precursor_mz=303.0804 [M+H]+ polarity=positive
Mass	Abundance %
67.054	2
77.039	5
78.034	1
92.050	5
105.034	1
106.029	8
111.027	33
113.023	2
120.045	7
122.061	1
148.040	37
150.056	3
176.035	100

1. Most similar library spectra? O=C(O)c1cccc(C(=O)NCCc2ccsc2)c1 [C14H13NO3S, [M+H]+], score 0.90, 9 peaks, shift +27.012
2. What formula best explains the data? C15H14N2O3S
3. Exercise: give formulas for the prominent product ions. 176.035 C9H6NO3+; 148.040 C8H6NO2+; 111.027 C6H7S+
4. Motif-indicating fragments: 77.039 = phenyl
5. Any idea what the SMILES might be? O=C1COc2cc(C(=O)NCCc3ccsc3)ccc2N1
6. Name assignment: 3-oxo-N-[2-(thiophen-3-yl)ethyl]-3,4-dihydro-2H-1,4-benzoxazine-7-carboxamide
7. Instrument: Bruker timsTOF Pro 2
8. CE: 40 eV
9. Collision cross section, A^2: 170.2
